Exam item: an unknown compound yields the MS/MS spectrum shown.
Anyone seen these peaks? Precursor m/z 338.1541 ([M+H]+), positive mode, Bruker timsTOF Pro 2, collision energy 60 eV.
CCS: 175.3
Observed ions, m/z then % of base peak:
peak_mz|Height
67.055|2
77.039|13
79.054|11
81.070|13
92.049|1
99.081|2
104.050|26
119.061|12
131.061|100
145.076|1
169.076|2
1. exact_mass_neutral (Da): 337.1460
2. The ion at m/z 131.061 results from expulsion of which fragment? C8H17NO3S
3. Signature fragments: 77.039 = phenyl
4. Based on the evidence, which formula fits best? C16H23N3O3S
5. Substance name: N-[(1H-1,3-benzodiazol-2-yl)methyl]-1-(1-methoxycyclopentyl)-N-methylmethanesulfonamide
6. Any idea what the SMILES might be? COC1(CS(=O)(=O)N(C)Cc2nc3ccccc3[nH]2)CCCC1
